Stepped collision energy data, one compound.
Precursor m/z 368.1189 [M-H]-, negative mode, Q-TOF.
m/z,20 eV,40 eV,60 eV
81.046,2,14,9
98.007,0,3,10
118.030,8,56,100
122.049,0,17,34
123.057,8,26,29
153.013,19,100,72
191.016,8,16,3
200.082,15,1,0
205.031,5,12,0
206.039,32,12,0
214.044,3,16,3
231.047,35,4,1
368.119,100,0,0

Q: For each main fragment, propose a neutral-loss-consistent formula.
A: 214.044 C11H8N3S-, 206.039 C9H8N3OS-, 200.082 C11H10N3O-, 153.013 C6H5N2OS-, 123.057 C6H7N2O-, 81.046 C4H5N2-
Q: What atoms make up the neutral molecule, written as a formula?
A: C18H19N5O2S
Q: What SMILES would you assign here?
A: C=CCn1c(SCc2nc(C)cc(O)n2)nnc1-c1ccccc1OC
